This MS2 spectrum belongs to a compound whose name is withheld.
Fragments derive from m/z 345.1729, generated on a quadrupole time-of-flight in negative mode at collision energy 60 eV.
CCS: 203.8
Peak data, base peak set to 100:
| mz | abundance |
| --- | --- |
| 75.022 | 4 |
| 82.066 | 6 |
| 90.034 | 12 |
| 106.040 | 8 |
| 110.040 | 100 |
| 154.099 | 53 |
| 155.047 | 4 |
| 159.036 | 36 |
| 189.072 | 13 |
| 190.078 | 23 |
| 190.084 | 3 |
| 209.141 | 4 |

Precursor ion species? [M-H]-
Proposed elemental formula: C18H23FN4O2
Connectivity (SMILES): CC(=O)NC(CC(C)C)C(=O)Nc1cc(C)n(-c2cccc(F)c2)n1
Which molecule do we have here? (2S)-2-acetamido-N-[1-(3-fluorophenyl)-5-methyl-1H-pyrazol-3-yl]-4-methylpentanamide
